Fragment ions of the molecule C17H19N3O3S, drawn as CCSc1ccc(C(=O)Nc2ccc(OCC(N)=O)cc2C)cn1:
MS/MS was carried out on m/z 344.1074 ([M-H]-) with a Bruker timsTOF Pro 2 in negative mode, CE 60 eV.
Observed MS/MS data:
135.002/999 C6H3N2S-
120.045/820 C7H6NO-
148.040/548 C8H6NO2-
257.040/439 C13H9N2O2S-
92.050/314 C6H6N-
229.043/262 C12H9N2OS-
195.056/220 C12H7N2O-
242.016/199
108.999/185 C5H3NS-
239.029/157 C13H7N2OS-
213.025/118
240.036/94 C13H8N2OS-
CCS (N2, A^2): 193.2
